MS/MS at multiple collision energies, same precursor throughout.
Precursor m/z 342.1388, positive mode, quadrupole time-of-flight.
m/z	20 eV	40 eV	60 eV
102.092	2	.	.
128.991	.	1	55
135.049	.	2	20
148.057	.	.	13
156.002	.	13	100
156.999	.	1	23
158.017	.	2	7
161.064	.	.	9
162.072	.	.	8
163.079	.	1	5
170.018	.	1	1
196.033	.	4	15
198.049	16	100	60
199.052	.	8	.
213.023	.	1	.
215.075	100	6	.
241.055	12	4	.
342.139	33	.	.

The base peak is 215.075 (C10H13ClFN2+) when the collision energy is low and 156.002 (C7H4ClFN+) when it is high.
What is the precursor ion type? [M+H]+
Label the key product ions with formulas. 241.055 C11H11ClFN2O+, 215.075 C10H13ClFN2+, 198.049 C10H10ClFN+, 196.033 C10H8ClFN+, 156.002 C7H4ClFN+, 148.057 C9H7FN+, 135.049 C8H6FN+, 128.991 C6H3ClF+
Give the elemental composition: C16H21ClFN3O2
Putative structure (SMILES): O=C(NC1CCOCC1)NC1CCN(c2ccc(F)c(Cl)c2)C1
